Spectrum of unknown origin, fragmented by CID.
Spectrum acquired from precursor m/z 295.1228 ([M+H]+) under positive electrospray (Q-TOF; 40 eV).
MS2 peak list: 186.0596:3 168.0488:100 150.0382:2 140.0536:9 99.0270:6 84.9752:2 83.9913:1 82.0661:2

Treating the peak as [M+H]+ leaves a neutral of 295.1228 - 1.0073 = 294.1155 Da.
32 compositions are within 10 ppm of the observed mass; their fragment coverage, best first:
C13H18N4O2S +1.6 ppm, 100%
C10H19FN4O3S -2.3 ppm, 100%
C8H19ClN8S +4.5 ppm, 98%
No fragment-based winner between C13H18N4O2S and C10H19FN4O3S; C13H18N4O2S is assigned (+1.6 ppm, RDBE 7).
Observed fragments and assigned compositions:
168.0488 C8H10NOS+, loss of C5H9N3O
140.0536 C7H10NS+, loss of C6H9N3O2
Interpreted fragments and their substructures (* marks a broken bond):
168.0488 *C(=O)c1csc(CC(C)C)n1
140.0536 *c1csc(CC(C)C)n1
Which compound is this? N-methyl-N-[(5-methyl-1,2,4-oxadiazol-3-yl)methyl]-2-(2-methylpropyl)-1,3-thiazole-4-carboxamide, C13H18N4O2S, SMILES Cc1nc(CN(C)C(=O)c2csc(CC(C)C)n2)no1.
